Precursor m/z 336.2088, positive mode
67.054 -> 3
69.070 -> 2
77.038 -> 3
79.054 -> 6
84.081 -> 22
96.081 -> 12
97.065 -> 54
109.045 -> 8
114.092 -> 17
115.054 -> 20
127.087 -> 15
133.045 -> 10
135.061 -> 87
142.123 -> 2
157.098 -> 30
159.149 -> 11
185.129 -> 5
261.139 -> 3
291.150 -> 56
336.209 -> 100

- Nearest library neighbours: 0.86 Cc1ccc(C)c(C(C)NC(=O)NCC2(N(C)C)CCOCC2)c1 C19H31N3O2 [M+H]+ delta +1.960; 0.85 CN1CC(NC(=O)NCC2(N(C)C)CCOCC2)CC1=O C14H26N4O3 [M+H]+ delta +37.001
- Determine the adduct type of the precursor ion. [M+H]+
- Anyone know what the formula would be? C18H26FN3O2
- Label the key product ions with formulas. 291.150 C16H20FN2O2+, 135.061 C9H8F+, 97.065 C6H9O+
- Which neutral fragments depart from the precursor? C2H7N (dimethylamine or ethylamine) to 291.150
- Which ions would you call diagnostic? 109.045 = fluorobenzyl
- Structure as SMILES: CN(C)C1(CNC(=O)NC2CCc3ccc(F)cc32)CCOCC1
- MS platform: Bruker timsTOF Pro 2
- Collision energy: stepped 20/40/60 eV
- Collision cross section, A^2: 178.6
